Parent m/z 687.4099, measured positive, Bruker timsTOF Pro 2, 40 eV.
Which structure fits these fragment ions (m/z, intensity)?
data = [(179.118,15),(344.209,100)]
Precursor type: [2M+H]+. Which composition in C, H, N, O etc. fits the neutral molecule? C18H25N5O2. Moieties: amide, pyridine, imidazole. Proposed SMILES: CN(C)c1ccnc(C(=O)NC(c2nccn2C)C2CCOCC2)c1.
